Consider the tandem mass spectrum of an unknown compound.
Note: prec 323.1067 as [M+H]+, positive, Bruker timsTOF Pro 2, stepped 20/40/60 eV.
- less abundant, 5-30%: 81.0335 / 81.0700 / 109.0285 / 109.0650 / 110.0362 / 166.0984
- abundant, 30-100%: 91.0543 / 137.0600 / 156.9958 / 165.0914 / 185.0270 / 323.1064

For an [M+H]+ ion, the uncharged species has mass 323.1067 - 1.0073 = 322.0994 Da.
formula_candidates=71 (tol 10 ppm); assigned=C15H18N2O4S; error=+2.2 ppm; rdbe=8
Peak-by-peak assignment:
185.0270 C8H9O3S+, loss of C7H10N2O
165.0914 C10H13O2+, loss of C5H6N2O2S
137.0600 C8H9O2+, loss of C7H10N2O2S
109.0650 C7H9O+, loss of C8H10N2O3S
91.0543 C7H7+, loss of C8H12N2O4S
Which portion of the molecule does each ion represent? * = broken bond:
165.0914 *c1cc(OCC)ccc1OCC
Hit: 2,5-diethoxy-N-(pyridin-2-yl)benzene-1-sulfonamide, C15H18N2O4S, CCOc1ccc(OCC)c(S(=O)(=O)Nc2ccccn2)c1
